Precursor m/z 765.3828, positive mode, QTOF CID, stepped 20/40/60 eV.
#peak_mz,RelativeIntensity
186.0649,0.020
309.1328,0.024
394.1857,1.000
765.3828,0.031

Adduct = [2M+Na]+
Formula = C19H25N5O3
Fragments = 394.1857 C19H25N5NaO3+
Smiles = C=CCNC(=O)C1(NC(=O)c2cc(Cn3cc(C)cn3)on2)CCCCC1
Name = 5-[(4-methyl-1H-pyrazol-1-yl)methyl]-N-{1-[(prop-2-en-1-yl)carbamoyl]cyclohexyl}-1,2-oxazole-3-carboxamide
